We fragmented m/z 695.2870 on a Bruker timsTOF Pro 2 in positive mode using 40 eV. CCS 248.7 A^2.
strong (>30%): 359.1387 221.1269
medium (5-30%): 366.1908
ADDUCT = [2M+Na]+
NEUTRAL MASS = 336.1485
FORMULA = C17H21FN2O4
PRECURSOR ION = C34H42F2N4NaO8+
FRAGMENTS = 221.1269 C10H18N2NaO2+
SMILES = O=C(C1CCCCN1C(=O)c1c(O)cccc1F)N1CCOCC1
